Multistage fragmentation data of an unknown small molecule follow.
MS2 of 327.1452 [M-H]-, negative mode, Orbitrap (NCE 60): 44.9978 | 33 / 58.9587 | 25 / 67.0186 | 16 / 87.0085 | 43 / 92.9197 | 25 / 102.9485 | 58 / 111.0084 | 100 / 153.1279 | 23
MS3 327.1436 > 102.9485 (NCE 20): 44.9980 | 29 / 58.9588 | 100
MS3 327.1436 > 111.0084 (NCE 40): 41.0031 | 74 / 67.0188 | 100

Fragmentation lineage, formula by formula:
C16H23O7- -(C11H20O4)-> C5H3O3-
- Empirical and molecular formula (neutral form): C16H24O7
- Inferred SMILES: CC1(C)C2CCC1(C)C(OC(=O)CC(O)(CC(=O)O)C(=O)O)C2
